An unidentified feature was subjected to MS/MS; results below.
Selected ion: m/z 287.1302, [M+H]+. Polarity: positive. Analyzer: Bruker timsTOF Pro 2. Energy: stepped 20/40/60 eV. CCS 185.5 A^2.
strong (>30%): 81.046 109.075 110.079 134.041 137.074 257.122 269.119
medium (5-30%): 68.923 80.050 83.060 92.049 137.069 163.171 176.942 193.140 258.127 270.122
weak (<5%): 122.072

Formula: C15H15FN4O
Groups: secondary amine, nitrile, benzene ring, pyrazole, aryl fluoride
Smiles: N#Cc1ccc(F)c(CNC2CCOC2c2ccn[nH]2)c1
